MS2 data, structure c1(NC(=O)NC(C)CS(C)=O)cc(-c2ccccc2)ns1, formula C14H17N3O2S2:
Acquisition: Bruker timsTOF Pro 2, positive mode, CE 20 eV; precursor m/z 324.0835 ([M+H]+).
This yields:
203.028 999
122.064 896
324.085 120
205.024 52
306.075 34
